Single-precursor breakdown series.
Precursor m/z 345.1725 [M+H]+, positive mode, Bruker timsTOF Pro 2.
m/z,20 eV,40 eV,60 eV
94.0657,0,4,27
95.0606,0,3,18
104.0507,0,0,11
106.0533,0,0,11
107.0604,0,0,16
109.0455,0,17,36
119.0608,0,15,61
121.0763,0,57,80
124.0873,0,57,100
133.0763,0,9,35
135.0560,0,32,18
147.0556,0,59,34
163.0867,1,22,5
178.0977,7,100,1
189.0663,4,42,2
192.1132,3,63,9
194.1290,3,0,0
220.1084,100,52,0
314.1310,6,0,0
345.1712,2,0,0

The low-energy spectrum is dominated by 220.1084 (C11H14N3O2+), the high-energy spectrum by 124.0873 (C6H10N3+).
Predicted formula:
C18H21FN4O2
Compound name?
N-[(3-fluorophenyl)methyl]-1-methyl-2-(1-methyl-1H-pyrazol-4-yl)-6-oxopiperidine-3-carboxamide
Proposed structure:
CN1C(=O)CCC(C(=O)NCc2cccc(F)c2)C1c1cnn(C)c1
